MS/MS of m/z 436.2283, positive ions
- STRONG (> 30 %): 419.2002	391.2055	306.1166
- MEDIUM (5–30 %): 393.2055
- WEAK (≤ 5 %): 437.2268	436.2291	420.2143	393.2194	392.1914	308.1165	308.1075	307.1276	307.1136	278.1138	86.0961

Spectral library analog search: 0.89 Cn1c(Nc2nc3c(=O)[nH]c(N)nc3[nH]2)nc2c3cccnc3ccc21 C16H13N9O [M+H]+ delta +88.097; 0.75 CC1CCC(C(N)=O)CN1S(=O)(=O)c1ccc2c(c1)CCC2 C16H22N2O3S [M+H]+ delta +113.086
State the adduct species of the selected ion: [M+H]+
Possible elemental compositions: C22H31ClFN5O (+2.1 ppm), C22H33N3O4S (+4.2 ppm), C17H37ClF2N3O3P (-4.3 ppm), C17H34FN7OS2 (-9.2 ppm), C19H37F4NOS2 (-9.8 ppm); 106 CHNOPSFCl formulas within 10 ppm
Give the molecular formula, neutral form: C22H33N3O4S
Name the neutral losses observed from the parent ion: H3N (ammonia) to 419.2002; CH3NO (formamide (or NH3 + CO)) to 391.2055
Write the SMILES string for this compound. CC(C)(C)C(NC(=O)C1CCN(S(=O)(=O)c2ccc3c(c2)CCCC3)CC1)C(N)=O
Instrument: Bruker timsTOF Pro 2
Energy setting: 20 eV
CCS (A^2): 206.2
